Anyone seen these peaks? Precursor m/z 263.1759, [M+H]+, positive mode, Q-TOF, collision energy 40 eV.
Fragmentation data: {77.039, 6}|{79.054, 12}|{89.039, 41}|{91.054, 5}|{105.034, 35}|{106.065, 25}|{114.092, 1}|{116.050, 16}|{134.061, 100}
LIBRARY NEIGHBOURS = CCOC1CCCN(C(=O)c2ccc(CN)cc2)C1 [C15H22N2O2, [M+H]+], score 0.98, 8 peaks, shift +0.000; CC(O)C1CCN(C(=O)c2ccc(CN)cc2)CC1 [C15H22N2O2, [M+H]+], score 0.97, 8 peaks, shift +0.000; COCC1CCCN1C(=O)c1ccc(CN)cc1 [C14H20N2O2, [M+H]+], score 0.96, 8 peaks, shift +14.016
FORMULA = C15H22N2O2
SMILES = COCC1CCCN(C(=O)c2ccc(CN)cc2)C1
